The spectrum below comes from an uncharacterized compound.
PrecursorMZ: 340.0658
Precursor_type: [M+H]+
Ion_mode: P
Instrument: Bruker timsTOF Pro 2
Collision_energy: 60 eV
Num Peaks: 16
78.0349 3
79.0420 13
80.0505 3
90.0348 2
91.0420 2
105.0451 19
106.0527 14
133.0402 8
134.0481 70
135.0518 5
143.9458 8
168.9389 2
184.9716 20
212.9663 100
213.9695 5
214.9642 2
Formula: C14H18BrN3O2
Name: N-(5-bromo-2-methylpyridin-3-yl)-5-oxa-8-azaspiro[2.6]nonane-8-carboxamide
Smiles: Cc1ncc(Br)cc1NC(=O)N1CCOCC2(CC2)C1
